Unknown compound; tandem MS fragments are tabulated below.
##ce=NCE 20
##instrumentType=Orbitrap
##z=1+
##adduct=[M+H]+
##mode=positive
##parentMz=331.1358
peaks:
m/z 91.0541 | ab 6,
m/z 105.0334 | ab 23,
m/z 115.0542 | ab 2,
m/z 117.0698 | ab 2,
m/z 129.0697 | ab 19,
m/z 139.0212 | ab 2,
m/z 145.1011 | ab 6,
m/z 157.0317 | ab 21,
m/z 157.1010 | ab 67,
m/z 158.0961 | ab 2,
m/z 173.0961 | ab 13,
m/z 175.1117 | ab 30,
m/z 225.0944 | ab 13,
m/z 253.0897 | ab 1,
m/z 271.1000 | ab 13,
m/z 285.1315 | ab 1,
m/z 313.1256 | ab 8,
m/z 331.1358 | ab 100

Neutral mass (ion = [M+H]+): 331.1358 - 1.0073 = 330.1285 Da.
Got 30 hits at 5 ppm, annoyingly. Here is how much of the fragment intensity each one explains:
C19H22O3S -1.3 ppm, 93%
C13H23N4O2PS +1.8 ppm, 90%
C17H16F2N4O -2.1 ppm, 93%
C16H23FO4S -4.8 ppm, 96%
Fragment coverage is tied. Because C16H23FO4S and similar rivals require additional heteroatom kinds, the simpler C19H22O3S is chosen (-1.3 ppm; RDBE 9).
Consistent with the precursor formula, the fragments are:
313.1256 C19H21O2S+, loss of water (H2O)
225.0944 C12H17O2S+, loss of C7H6O
175.1117 C12H15O+, loss of C7H8O2S
173.0961 C12H13O+, loss of C7H10O2S
157.1010 C12H13+, loss of C7H10O3S
157.0317 C7H9O2S+, loss of C12H14O
129.0697 C10H9+, loss of C9H14O3S
105.0334 C7H5O+, loss of C12H18O2S; benzoyl
91.0541 C7H7+, loss of C12H16O3S
Bond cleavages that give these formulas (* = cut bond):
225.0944 *CCCCCS(=O)(=O)c1ccc(C)cc1
175.1117 *CCCCCC(=O)c1ccccc1
173.0961 *CCCCCC(=O)c1ccccc1
157.0317 *S(=O)(=O)c1ccc(C)cc1
The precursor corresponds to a C19H22O3S species with structure Cc1ccc(S(=O)(=O)CCCCCC(=O)c2ccccc2)cc1.
